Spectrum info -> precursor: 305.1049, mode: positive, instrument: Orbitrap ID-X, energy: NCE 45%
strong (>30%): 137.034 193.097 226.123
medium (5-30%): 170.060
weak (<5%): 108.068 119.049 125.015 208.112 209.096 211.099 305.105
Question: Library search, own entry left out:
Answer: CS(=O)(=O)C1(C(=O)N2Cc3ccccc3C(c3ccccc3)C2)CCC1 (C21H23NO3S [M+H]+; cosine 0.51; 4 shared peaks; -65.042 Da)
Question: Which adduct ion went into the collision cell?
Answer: [M+H]+
Question: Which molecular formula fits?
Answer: C16H17ClN2O2
Question: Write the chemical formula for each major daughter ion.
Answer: 226.123 C15H16NO+, 209.096 C15H13O+, 208.112 C15H14N+, 193.097 C10H13N2O2+, 170.060 C11H8NO+, 137.034 C6H5N2O2+, 108.068 C6H8N2+
Question: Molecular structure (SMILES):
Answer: CC1(C)CC(=O)C2=C(C1)NC(=O)NC2c1ccccc1Cl
